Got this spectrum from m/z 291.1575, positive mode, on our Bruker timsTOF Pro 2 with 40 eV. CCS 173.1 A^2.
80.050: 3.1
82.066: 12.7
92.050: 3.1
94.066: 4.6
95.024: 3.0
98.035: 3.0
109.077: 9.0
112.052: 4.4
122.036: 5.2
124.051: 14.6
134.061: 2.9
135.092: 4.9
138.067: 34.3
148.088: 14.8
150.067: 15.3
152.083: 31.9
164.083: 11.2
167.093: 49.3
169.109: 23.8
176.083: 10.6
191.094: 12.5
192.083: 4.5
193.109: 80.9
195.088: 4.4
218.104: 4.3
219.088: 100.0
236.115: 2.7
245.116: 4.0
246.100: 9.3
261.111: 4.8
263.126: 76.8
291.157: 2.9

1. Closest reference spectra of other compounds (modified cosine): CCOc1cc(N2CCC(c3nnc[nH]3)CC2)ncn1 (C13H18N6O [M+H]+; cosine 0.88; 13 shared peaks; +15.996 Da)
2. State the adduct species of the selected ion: [M+H]+
3. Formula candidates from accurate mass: C11H23N4O3P (-1.9 ppm), C13H18N6O2 (+3.8 ppm), C13H26N2OS2 (+5.4 ppm), C17H22O4 (-5.5 ppm); 21 CHNOPSFCl formulas within 10 ppm
4. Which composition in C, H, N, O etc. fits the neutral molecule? C13H18N6O2
5. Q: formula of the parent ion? C13H19N6O2+
6. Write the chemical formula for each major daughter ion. 263.126 C11H15N6O2+; 167.093 C7H11N4O+; 138.067 C6H8N3O+
7. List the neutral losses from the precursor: C2H4 (ethylene) to 263.126
8. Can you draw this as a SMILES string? CCOc1cc(N2CCC(c3nc(=O)[nH][nH]3)CC2)ncn1
9. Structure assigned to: 5-[1-(6-ethoxypyrimidin-4-yl)piperidin-4-yl]-2,3-dihydro-1H-1,2,4-triazol-3-one
